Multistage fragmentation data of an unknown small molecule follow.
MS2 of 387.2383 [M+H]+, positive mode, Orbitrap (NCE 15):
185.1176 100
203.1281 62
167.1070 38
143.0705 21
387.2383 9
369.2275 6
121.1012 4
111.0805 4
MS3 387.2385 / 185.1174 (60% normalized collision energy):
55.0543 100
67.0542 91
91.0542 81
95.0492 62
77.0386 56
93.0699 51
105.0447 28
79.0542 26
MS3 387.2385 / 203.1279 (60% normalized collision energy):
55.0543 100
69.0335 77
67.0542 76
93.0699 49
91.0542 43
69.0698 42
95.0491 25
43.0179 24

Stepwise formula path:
C20H35O7+, minus C10H18O4 gives C10H17O3+
C20H35O7+, minus C10H16O3 gives C10H19O4+
{"formula": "C20H34O7", "name": "2-[5-[2-[2-[5-(2-hydroxypropyl)oxolan-2-yl]propanoyloxy]propyl]oxolan-2-yl]propanoic acid", "smiles": "CC(O)CC1CCC(C(C)C(=O)OC(C)CC2CCC(C(C)C(=O)O)O2)O1"}
